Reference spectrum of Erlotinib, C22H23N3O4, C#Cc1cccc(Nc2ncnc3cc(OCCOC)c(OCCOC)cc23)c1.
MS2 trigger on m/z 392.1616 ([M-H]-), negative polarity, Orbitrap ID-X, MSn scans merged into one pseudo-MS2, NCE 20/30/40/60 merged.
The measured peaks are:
strong (>30%): 246.0663 [C15H8N3O-] 274.0611 [C16H8N3O2-] 302.0921 [C18H12N3O2-] 333.1103 392.1596 [C22H22N3O4-]
medium (5-30%): 134.0246 191.0610 218.0716 219.0557 244.0506 [C15H6N3O-] 245.0584 258.0661 [C16H8N3O-] 273.0533 275.0691 276.0767 [C16H10N3O2-] 288.0766 [C17H10N3O2-]
